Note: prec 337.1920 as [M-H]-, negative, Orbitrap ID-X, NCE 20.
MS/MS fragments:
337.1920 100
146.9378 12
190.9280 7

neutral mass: 338.1994
formula: C21H26N2O2
rdbe: 10
